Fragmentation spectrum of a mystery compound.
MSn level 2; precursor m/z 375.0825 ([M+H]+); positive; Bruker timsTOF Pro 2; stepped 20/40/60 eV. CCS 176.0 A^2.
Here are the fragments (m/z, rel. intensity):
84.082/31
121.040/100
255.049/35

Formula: C17H19BrN4O
Smiles: O=C(Nc1ccncc1)N1CCCC(Nc2cccc(Br)c2)C1
